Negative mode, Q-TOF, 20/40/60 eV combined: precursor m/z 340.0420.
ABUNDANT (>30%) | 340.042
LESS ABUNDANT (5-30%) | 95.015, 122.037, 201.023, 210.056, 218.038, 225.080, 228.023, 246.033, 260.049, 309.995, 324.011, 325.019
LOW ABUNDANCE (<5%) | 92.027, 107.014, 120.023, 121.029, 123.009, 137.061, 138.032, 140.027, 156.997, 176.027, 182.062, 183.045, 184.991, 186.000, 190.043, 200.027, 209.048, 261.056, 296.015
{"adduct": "[M-H]-", "neutral_mass": "341.0489", "precursor_ion": "C15H15ClNO4S-", "fragments": "325.019 C14H12ClNO4S-; 309.995 C13H9ClNO4S-; 201.023 C8H9O4S-", "neutral_losses": "CH3 (a methyl radical) to 325.019", "formula": "C15H16ClNO4S", "rdbe": "8", "groups": "methoxy, aniline nitrogen, sulfonamide, benzene ring, aryl chloride", "smiles": "COc1ccc(S(=O)(=O)Nc2ccc(Cl)cc2C)cc1OC", "name": "N-(4-chloro-2-methylphenyl)-3,4-dimethoxybenzene-1-sulfonamide"}
